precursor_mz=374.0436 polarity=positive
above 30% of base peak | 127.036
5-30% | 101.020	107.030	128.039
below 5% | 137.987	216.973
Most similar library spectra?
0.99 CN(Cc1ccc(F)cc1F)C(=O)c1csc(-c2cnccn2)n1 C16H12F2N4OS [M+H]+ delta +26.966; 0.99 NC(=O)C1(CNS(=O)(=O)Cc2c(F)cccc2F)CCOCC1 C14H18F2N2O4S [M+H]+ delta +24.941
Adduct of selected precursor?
[M+H]+
What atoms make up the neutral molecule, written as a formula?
C16H14ClF2NO3S
Identify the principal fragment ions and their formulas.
127.036 C7H5F2+, 107.030 C7H4F+
Structural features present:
amide; sulfone; benzene ring; aryl fluoride; aryl chloride
Identify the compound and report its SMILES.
CN(Cc1ccc(F)cc1F)C(=O)c1cc(S(C)(=O)=O)ccc1Cl
Which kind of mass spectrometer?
Bruker timsTOF Pro 2
Energy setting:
60 eV
CCS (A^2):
182.7
